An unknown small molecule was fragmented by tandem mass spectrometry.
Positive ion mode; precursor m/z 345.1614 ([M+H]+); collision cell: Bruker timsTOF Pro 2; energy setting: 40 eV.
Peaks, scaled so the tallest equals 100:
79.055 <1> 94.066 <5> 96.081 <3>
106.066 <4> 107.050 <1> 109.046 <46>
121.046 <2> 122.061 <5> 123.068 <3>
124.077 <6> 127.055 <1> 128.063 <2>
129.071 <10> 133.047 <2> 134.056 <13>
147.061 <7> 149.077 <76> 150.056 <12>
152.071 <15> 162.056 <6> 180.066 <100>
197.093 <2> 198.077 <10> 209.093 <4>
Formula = C19H21FN2O3
Smiles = O=C(c1coc(C2CCOCC2)n1)N1CCCC1c1cccc(F)c1
